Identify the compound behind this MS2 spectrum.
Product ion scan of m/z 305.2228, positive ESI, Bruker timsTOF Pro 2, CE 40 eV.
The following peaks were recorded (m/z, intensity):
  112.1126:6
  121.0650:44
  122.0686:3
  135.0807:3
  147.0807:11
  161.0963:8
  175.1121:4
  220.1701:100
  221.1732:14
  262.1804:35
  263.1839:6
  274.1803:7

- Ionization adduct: [M+H]+
- Peak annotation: 262.1804 C16H24NO2+, 220.1701 C14H22NO+, 161.0963 C11H13O+, 147.0807 C10H11O+, 121.0650 C8H9O+
- Which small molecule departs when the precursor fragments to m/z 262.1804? C2H5N
- Identify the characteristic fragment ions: 121.0650 = methoxybenzyl
- Suggest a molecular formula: C18H28N2O2
- Structural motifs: amide, methoxy, secondary amine, benzene ring, piperidine
- Common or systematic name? 1-{4-[2-(4-methoxyphenyl)ethyl]piperidin-1-yl}-3-(methylamino)propan-1-one
- Canonical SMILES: CNCCC(=O)N1CCC(CCc2ccc(OC)cc2)CC1
